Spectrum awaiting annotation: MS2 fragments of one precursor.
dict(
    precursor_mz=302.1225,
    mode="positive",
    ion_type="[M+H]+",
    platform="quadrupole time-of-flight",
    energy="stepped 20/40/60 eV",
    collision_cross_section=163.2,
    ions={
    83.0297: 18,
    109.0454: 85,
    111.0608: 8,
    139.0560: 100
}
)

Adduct [M+H]+ -> M = 302.1225 - 1.0073 = 301.1152 Da
We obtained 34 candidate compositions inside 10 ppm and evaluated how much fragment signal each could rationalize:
C12H14F3N5O +0.6 ppm, 100%
C14H20FNO3S +1.4 ppm, 100%
C14H18ClF2N3 -1.7 ppm, 100%
C15H13F2N5 +4.4 ppm, 100%
The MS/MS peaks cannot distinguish C14H20FNO3S from C15H13F2N5. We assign C14H20FNO3S (+1.4 ppm error, RDBE 5).
Fragment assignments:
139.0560 C8H8FO+, loss of C6H13NO2S
111.0608 C7H8F+, loss of C7H13NO3S
109.0454 C7H6F+, loss of C7H15NO3S; fluorobenzyl
83.0297 C5H4F+, loss of C9H17NO3S
We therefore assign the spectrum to C(c1cc(F)ccc1OC)S(=O)C(C)C(=O)NCCC, a compound of formula C14H20FNO3S.
